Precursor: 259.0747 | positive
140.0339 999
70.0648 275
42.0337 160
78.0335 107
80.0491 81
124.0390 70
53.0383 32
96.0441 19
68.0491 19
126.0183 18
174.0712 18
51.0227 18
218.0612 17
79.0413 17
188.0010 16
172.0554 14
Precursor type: [M+H]+. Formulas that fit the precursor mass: C10H14N2O4S (0.0 ppm), C10H11F5O2 (-1.9 ppm), C11H7FN6O (+3.4 ppm); 15 CHNOPSFCl formulas within 5 ppm. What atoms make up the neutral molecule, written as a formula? C10H14N2O4S. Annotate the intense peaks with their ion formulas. 124.0390 C6H6NO2+, 80.0491 C5H6N+, 78.0335 C5H4N+, 70.0648 C4H8N+, 53.0383 C4H5+, 42.0337 C2H4N+. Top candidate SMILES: Cn1cc(S(=O)(=O)N2CCCC2)cc1C(=O)O. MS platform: Orbitrap ID-X. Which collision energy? 60% (normalized).
